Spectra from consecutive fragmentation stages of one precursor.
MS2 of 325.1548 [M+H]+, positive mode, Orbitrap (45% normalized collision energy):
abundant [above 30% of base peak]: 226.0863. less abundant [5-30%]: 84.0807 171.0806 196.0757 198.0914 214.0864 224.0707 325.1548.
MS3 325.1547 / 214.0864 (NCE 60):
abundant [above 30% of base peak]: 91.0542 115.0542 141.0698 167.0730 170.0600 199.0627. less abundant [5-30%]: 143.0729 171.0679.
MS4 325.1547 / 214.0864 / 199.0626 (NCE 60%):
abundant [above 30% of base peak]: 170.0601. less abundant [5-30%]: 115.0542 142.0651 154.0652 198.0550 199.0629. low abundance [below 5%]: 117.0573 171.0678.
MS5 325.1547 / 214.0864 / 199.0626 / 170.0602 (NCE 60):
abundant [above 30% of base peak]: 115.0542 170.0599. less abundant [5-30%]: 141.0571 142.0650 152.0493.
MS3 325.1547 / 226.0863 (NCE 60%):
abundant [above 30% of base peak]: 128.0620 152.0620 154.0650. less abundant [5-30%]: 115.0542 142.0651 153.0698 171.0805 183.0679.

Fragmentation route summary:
C19H21N2O3+, minus C5H9NO gives C14H12NO2+
{"formula": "C19H20N2O3", "smiles": "O=C(c1cncc(-c2ccc3c(c2)CCO3)c1)N1CCCC1CO"}
